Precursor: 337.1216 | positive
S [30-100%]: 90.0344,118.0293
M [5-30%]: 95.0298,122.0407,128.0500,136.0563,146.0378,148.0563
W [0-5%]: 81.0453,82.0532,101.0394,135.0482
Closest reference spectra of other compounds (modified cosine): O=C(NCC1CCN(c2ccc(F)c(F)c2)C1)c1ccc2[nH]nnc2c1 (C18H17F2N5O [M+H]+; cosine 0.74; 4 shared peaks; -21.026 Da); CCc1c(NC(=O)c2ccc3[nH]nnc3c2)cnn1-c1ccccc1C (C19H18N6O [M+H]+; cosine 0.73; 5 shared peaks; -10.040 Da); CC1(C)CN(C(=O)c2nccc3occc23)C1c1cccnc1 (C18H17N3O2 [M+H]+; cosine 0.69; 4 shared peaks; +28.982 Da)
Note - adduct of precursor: [M+H]+
Empirical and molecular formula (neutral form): C17H13FN6O
What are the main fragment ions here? 95.0298 C6H4F+, 82.0532 C4H6N2+, 81.0453 C4H5N2+
Q: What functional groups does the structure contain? amide; benzene ring; pyrazole; aryl fluoride
Can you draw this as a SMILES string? Cc1c(NC(=O)c2ccc3[nH]nnc3c2)cnn1-c1ccccc1F
So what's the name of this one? N-[1-(2-fluorophenyl)-5-methyl-1H-pyrazol-4-yl]-1H-1,2,3-benzotriazole-5-carboxamide
MS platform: Bruker timsTOF Pro 2
CE: 60 eV
Collision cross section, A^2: 186.1
